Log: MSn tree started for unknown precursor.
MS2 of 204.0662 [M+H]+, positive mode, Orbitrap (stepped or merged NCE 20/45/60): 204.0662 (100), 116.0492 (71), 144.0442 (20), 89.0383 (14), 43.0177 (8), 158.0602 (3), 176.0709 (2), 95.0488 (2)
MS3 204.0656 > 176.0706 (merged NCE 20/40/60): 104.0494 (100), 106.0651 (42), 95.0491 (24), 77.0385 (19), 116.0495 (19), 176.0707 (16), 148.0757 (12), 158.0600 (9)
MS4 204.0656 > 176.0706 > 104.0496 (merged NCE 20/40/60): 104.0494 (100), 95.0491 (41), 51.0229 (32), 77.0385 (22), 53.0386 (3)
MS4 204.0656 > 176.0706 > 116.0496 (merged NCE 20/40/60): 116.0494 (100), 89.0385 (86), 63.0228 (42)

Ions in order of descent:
C11H10NO3+ -(CO)-> C10H10NO2+ -(C2H4O2)-> C8H6N+
Q: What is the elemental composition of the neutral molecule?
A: C11H9NO3
Q: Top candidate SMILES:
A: c1cccc(-c2nc(C(=O)O)c(C)o2)c1
